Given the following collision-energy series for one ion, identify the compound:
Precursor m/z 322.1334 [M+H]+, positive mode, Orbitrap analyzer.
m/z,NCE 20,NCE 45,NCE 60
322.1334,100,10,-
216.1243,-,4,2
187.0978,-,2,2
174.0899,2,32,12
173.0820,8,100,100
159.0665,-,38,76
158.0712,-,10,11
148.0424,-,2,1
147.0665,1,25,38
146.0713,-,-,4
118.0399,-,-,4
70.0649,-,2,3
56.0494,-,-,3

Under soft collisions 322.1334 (C14H20N5O2S+) leads; under hard collisions 173.0820 (C9H9N4+) leads.
1. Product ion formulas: 174.0899 C9H10N4+, 173.0820 C9H9N4+, 159.0665 C8H7N4+, 158.0712 C9H8N3+, 147.0665 C7H7N4+
2. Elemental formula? C14H19N5O2S
3. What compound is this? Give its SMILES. CN(CC1CN(c2ncnc3[nH]ccc23)C1)S(=O)(=O)C1CC1
